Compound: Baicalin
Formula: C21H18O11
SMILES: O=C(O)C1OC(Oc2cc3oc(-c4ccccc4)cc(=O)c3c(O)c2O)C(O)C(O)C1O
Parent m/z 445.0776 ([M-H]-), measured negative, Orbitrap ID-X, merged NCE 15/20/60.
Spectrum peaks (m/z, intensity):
59.0135 5 C2H3O2-
71.0134 4 C3H3O2-
85.0292 5 C4H5O2-
113.0243 28 C5H5O3-
169.0654 5
175.0246 20 C6H7O6-
197.0600 5
223.0392 6 C14H7O3-
241.0498 6 C14H9O4-
251.0340 5 C15H7O4-
269.0445 100 C15H9O5-
445.0758 18 C21H17O11-
